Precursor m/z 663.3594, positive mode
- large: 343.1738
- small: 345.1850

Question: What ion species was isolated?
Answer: [2M+Na]+
Question: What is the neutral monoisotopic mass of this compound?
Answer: 320.1848
Question: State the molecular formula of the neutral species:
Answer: C16H24N4O3
Question: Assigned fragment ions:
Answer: 343.1738 C16H24N4NaO3+
Question: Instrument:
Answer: Bruker timsTOF Pro 2
Question: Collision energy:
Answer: stepped 20/40/60 eV
Question: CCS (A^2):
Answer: 260.9
